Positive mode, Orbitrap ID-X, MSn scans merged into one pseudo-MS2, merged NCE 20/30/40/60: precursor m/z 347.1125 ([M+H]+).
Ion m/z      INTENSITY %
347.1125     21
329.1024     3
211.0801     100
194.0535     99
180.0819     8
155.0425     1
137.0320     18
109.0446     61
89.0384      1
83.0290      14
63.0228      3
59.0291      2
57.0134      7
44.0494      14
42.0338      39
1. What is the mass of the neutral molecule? 346.1053
2. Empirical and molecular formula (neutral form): C14H14F4N4O2
3. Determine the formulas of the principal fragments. 329.1024 C14H13F4N4O+, 211.0801 C6H10F3N4O+, 194.0535 C6H7F3N3O+, 180.0819 C10H11FNO+, 109.0446 C7H6F+, 44.0494 C2H6N+, 42.0338 C2H4N+
4. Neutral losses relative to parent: H2O (water) to 329.1024
5. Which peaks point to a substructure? 109.0446 = fluorobenzyl
6. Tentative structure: Cn1c(C(F)(F)F)nn(CCNC(=O)Cc2ccc(F)cc2)c1=O
